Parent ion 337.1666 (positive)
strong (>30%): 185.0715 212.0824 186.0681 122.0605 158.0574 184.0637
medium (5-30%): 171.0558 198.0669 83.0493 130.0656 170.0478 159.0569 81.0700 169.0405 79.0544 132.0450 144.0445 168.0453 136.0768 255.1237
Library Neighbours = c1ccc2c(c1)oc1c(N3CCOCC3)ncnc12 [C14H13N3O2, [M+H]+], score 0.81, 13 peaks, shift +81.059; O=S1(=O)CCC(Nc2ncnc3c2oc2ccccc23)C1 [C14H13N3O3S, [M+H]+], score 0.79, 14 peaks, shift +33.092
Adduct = [M+H]+
Formula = C19H20N4O2
Fragments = 212.0824 C12H10N3O+, 198.0669 C11H8N3O+, 186.0681 C10H8N3O+, 171.0558 C10H7N2O+, 170.0478 C10H6N2O+, 169.0405 C10H5N2O+, 122.0605 C7H8NO+, 83.0493 C5H7O+
Smiles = CC1CC1C(=O)N1CCN(c2ncnc3c2oc2ccccc23)CC1
Instrument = Bruker timsTOF Pro 2
Collision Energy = 60 eV
Ccs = 185.1
